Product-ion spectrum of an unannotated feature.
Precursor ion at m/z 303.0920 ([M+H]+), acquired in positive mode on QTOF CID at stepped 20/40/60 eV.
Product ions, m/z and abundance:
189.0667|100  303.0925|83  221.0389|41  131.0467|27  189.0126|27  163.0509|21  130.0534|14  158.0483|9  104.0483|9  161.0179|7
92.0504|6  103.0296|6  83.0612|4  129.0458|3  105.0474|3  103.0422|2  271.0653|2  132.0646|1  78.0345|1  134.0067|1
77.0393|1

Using [M+H]+, the arithmetic 303.0920 - 1.0073 gives 302.0847 Da for M.
formula_candidates=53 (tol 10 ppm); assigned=C14H14N4O2S; error=+3.2 ppm; rdbe=10
Fragments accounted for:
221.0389 C10H9N2O2S+, loss of C4H6N2
189.0667 C10H9N2O2+, loss of C4H6N2S
189.0126 C9H5N2OS+, loss of C5H10N2O
163.0509 C8H7N2O2+, loss of C6H8N2S
161.0179 C8H5N2S+, loss of C6H10N2O2
158.0483 C9H6N2O+, loss of C5H9N2OS
130.0534 C8H6N2+, loss of C6H9N2O2S
It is methyl 2-{[(1-methyl-1H-imidazol-2-yl)sulfanyl]methyl}imidazo[1,2-a]pyridine-8-carboxylate, C14H14N4O2S; SMILES string c1cn(C)c(SCc2cn3cccc(C(=O)OC)c3n2)n1.
